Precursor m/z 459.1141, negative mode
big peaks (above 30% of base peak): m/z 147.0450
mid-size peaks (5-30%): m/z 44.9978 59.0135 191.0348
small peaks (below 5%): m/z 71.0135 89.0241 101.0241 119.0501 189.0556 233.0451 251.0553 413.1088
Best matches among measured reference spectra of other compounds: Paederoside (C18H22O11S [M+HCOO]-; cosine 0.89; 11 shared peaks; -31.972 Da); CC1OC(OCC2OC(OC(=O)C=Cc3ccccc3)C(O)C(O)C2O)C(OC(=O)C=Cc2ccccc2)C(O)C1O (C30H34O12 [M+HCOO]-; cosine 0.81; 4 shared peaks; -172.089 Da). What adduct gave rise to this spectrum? [M+HCOO]-. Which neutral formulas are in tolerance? C18H22O11 (-0.8 ppm), C17H23ClF4N2OS (+0.8 ppm), C10H25F2N4O7PS (+2.3 ppm), C13H25ClFN6O2PS (-2.6 ppm), C11H19F5N4O7 (-3.6 ppm); 103 CHNOPSFCl formulas within 5 ppm. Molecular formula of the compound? C18H22O11. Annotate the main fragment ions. 191.0348 C10H7O4-, 147.0450 C9H7O2-, 59.0135 C2H3O2-, 44.9978 CHO2-. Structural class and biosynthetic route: Terpenoids > Monoterpenoids. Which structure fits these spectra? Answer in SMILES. CC(=O)OCC1=CC2OC(=O)C3=COC(OC4OC(CO)C(O)C(O)C4O)C1C32. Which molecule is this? Asperuloside. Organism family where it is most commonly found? Rubiaceae. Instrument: Orbitrap ID-X. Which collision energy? 30% (normalized).
